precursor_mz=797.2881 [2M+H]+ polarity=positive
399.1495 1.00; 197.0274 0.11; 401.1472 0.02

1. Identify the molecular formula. C20H22N4O3S
2. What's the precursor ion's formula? C40H45N8O6S2+
3. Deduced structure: Cc1ccc(S(C)(=O)=O)cc1C(=O)N1CCC(c2nnc3ccccn23)CC1
4. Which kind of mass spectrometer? Bruker timsTOF Pro 2
5. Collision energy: 60 eV
6. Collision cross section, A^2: 267.6
